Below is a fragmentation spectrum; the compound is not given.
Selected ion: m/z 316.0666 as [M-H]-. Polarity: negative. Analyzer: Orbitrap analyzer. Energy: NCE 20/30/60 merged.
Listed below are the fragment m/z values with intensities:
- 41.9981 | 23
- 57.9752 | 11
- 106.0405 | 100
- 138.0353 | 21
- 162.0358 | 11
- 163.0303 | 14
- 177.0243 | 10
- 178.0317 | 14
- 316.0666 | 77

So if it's [M-H]-, the molecule itself is 316.0666 + 1.0073 = 317.0739 Da.
At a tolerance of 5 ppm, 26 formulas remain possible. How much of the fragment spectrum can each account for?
C11H10F3N5O3 +1.0 ppm, 88%
C16H13ClFN3O +2.4 ppm, 95%
C14H12FN5OS -2.5 ppm, 100%
C15H13FN3O2P +2.9 ppm, 95%
C14H9F2N5O2 +4.6 ppm, 90%
Formula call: C14H12FN5OS | -2.5 ppm | RDBE 11
Annotated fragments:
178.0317 C7H6N4S-, loss of C7H5FNO
177.0243 C7H5N4S-, loss of C7H6FNO
162.0358 C9H5FNO-, loss of C5H6N4S
106.0405 C5H4N3-, loss of C9H7FN2OS
Fragment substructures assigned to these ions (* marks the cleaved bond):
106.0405 *c1nc(C)cc(N)n1
The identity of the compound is Cc1cc(N)nc(SCc2nnc(-c3ccc(F)cc3)o2)n1, formula C14H12FN5OS.
